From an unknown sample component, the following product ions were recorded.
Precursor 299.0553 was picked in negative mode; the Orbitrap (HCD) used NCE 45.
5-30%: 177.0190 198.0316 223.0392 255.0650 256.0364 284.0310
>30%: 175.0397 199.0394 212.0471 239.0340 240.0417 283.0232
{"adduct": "[M-H]-", "fragments": "283.0232 C15H7O6-; 256.0364 C14H8O5-; 240.0417 C14H8O4-; 239.0340 C14H7O4-; 175.0397 C10H7O3-", "formula": "C16H12O6", "class": "Isoflavonoids / Isoflav-2-enes", "smiles": "COc1cc(O)cc2occ(-c3ccc(O)cc3O)c(=O)c12", "name": "Barpisoflavone A"}
